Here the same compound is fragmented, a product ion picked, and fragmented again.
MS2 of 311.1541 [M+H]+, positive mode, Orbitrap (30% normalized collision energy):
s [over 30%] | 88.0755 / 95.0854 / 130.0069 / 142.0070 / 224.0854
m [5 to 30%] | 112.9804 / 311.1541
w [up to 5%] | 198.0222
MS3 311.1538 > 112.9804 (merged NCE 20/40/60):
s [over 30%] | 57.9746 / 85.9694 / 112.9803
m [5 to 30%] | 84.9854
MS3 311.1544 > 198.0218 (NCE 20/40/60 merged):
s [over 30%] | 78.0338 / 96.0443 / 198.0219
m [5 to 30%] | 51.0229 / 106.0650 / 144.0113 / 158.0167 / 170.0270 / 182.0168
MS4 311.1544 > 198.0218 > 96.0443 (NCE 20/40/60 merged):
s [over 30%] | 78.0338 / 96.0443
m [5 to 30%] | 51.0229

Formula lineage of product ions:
C14H23N4O2S+ -(C11H22N2O)-> C3HN2OS+
Formula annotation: C14H22N4O2S
Tentative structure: O=C(NCC1(N2CCOCC2)CCCCC1)c1cnsn1
